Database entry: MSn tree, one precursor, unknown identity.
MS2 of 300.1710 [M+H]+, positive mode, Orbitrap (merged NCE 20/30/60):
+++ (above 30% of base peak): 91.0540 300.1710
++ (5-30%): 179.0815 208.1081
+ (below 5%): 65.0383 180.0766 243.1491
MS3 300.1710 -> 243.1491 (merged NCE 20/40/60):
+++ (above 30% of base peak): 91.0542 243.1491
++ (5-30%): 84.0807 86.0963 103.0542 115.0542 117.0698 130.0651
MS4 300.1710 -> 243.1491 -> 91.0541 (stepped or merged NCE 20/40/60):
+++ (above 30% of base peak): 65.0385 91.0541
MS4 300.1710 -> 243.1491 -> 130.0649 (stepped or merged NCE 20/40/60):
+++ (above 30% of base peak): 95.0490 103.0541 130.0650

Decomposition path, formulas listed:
C17H22N3O2+ -(C2H3NO)-> C15H19N2O+ -(C8H12N2O)-> C7H7+
FORMULA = C17H21N3O2
SMILES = Cn1c(=O)cc(N2CCCCC2)n(Cc2ccccc2)c1=O
NAME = 1-benzyl-3-methyl-6-piperidin-1-ylpyrimidine-2,4-dione
